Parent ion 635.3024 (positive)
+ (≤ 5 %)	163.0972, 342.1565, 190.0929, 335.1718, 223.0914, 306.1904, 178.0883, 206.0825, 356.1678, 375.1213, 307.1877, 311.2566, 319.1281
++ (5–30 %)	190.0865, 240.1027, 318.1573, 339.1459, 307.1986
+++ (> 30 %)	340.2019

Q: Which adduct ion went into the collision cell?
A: [2M+H]+
Q: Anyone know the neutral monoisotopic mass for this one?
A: 317.1488
Q: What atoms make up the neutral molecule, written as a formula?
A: C15H19N5O3
Q: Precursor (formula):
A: C30H39N10O6+
Q: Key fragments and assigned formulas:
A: 318.1573 C15H20N5O3+; 190.0865 C11H12NO2+
Q: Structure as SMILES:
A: c1cc(C(=O)N(C)Cc2n[nH]c(=O)[nH]2)ccc1N1CCOCC1
Q: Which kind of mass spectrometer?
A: Bruker timsTOF Pro 2
Q: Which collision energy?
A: 20/40/60 eV combined
Q: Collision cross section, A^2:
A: 238.9
